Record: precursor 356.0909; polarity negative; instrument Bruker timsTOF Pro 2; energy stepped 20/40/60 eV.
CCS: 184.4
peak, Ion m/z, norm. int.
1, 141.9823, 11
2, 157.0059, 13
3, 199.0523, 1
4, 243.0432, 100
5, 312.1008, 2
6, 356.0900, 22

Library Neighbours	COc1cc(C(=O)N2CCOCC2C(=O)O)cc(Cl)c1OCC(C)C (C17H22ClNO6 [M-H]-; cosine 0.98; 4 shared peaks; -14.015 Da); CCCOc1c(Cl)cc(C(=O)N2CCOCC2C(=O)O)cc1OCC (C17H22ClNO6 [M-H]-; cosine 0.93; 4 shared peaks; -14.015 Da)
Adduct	[M-H]-
Formula	C16H20ClNO6
Fragments	157.0059 C7H6ClO2-
Rdbe	7
Smiles	CCCOc1c(Cl)cc(C(=O)N2CCOCC2C(=O)O)cc1OC
